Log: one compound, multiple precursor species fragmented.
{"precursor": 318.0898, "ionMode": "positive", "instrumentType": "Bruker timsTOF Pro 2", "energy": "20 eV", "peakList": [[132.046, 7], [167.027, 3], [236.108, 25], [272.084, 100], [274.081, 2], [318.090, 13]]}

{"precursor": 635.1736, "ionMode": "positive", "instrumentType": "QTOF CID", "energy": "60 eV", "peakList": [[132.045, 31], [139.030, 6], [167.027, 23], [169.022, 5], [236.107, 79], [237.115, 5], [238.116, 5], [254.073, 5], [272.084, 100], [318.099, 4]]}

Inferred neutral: 317.0825 from 318.0898 as [M+H]+; 317.0832 from 635.1736 as [2M+H]+
Q: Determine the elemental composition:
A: C17H16ClNO3
Q: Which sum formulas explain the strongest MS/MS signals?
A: from the [M+H]+ precursor, 272.084 C16H15ClNO+; 236.108 C16H14NO+; 167.027 C9H8ClO+; 132.046 C8H6NO+
Q: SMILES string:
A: c1(C(=O)Nc2cccc(CC(=O)O)c2)cc(C)c(C)cc1Cl
